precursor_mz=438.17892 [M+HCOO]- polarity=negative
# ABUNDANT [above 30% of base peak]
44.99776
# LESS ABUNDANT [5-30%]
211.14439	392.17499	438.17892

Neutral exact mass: 393.1819
Give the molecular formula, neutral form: C20H28ClN3O3
Putative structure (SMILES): CC(=O)N1CCN(C(=O)NCCc2ccc(Cl)cc2)CCC12CCOCC2
Instrument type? Orbitrap ID-X
Collision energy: 15% (normalized)
